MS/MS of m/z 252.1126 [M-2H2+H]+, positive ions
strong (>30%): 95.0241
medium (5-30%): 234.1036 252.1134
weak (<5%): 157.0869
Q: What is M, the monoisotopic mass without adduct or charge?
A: 255.1372
Q: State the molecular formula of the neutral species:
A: C15H17N3O
Q: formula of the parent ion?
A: C15H14N3O+
Q: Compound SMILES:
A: C(=O)(c1cc[nH]n1)N1CCCC(C)c2ccccc21
Q: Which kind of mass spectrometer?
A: Bruker timsTOF Pro 2
Q: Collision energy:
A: 20 eV
Q: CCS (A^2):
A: 156.8
